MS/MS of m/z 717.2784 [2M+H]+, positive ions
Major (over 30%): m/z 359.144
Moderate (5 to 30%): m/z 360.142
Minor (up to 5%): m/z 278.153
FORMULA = C19H22N2O3S
INSTRUMENT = Bruker timsTOF Pro 2
COLLISION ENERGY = 40 eV
CCS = 262.8
